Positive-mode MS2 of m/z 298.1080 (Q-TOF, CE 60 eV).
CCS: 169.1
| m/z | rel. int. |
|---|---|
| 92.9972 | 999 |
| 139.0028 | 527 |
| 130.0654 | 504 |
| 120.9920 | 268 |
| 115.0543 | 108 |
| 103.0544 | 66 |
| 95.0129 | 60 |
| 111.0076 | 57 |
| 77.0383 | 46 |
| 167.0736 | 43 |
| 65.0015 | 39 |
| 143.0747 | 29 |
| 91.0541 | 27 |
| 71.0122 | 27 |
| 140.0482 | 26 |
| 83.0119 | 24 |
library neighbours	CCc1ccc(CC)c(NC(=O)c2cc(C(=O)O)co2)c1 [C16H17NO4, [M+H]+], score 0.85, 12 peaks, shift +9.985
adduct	[M+H]+
formula	C17H15NO4
fragments	139.0028 C6H3O4+; 130.0654 C9H8N+; 92.9972 C5HO2+
diagnostic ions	77.0383 = phenyl
groups	carboxylic acid, amide, benzene ring, furan
smiles	O=C(O)c1coc(C(=O)N2CC3(CCC3)c3ccccc32)c1
